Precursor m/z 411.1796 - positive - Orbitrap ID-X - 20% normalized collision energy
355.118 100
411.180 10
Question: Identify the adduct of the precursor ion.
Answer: [M+H-H2O]+
Question: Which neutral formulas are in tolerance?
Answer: C16H29F5O7 (-1.1 ppm), C24H28O7 (-1.4 ppm), C20H33ClN4S2 (-1.5 ppm), C17H33FN2O5S2 (+3.3 ppm); 80 CHNOPSFCl formulas within 5 ppm
Question: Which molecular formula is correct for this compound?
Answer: C24H28O7
Question: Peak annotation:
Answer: 355.118 C20H19O6+
Question: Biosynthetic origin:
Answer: Shikimates and Phenylpropanoids / Xanthones
Question: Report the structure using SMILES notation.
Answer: COc1c(O)cc2oc3cc(O)c(CC=C(C)C)c(O)c3c(=O)c2c1CCC(C)(C)O
Question: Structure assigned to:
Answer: Garcinone d
